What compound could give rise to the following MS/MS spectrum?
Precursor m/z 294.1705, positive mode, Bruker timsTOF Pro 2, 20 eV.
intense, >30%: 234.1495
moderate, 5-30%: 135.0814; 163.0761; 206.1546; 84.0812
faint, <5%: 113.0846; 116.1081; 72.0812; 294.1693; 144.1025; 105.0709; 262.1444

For [M+H]+ the neutral molecule weighs 294.1705 - 1.0073 = 293.1632.
Candidate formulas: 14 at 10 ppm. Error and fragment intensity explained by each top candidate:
C16H23NO4 +1.8 ppm, 100%
C14H20FN5O -6.7 ppm, 99%
C9H20FN7O3 +7.0 ppm, 91%
The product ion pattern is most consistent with C16H23NO4 (mass error +1.8 ppm, RDBE 6).
Fragment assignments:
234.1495 C14H20NO2+, loss of C2H4O2
206.1546 C13H20NO+, loss of C3H4O3
163.0761 C10H11O2+, loss of C6H13NO2
135.0814 C9H11O+, loss of C7H13NO3
116.1081 C6H14NO+, loss of C10H10O3
113.0846 C6H11NO+, loss of C10H13O3
84.0812 C5H10N+, loss of C11H14O4
Answer: C16H23NO4, COC(=O)C(NC(=O)COc1c(C)cccc1C)C(C)C
